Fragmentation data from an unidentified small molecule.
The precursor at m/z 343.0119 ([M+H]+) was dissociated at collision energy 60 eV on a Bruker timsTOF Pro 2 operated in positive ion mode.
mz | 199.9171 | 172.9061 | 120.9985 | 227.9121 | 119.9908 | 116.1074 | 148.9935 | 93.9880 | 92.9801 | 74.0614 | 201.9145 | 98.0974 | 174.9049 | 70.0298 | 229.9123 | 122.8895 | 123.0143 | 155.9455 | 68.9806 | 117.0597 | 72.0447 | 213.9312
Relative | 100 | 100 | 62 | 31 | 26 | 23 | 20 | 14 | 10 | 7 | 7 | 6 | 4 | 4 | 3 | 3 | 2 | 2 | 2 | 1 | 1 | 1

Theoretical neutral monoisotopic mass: 342.0038. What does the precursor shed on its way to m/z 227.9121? C6H13NO. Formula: C13H15BrN2O2S. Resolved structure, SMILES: CCC1CN(C(=O)c2cc3cc(Br)sc3[nH]2)CCO1.
